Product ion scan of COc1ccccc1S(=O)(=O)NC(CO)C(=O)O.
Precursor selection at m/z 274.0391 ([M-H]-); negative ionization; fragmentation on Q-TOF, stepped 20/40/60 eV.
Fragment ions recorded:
m/z (Th),int,Annotation
77.039,5,C6H5-
107.050,8,C7H7O-
171.013,100,C7H7O3S-
180.012,4,C8H6NO2S-
186.023,4,C7H8NO3S-
212.038,7,C9H10NO3S-
274.039,20,C10H12NO6S-
CCS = 165.2
